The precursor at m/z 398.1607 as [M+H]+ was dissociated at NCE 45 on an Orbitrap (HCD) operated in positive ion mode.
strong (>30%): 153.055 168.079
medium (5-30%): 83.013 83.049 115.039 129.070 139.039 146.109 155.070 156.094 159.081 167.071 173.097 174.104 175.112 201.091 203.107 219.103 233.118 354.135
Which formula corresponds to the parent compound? C22H23NO6
Chemical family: Benzene and substituted derivatives / Nitrobenzenes
Name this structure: Aureothin
In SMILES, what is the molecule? COc1oc(C2CC(=CC(C)=Cc3ccc([N+](=O)[O-])cc3)CO2)c(C)c(=O)c1C
Most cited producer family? Streptomycetaceae
